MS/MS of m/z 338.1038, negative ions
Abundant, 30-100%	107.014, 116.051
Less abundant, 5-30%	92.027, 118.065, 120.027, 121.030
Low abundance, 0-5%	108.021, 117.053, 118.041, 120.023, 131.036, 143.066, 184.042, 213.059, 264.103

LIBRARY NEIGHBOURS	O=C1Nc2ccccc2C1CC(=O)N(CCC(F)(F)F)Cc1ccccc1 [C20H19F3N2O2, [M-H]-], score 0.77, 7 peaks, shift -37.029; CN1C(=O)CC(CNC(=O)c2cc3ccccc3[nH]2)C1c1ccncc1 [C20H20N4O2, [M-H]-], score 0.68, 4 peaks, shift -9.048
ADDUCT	[M-H]-
FORMULA	C19H17NO5
PRECURSOR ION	C19H16NO5-
SMILES	O=C(O)c1ccc2c(c1)CCN2C(=O)c1ccc2c(c1)OCCCO2
INSTRUMENT	Bruker timsTOF Pro 2
COLLISION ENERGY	60 eV
CCS	189.1
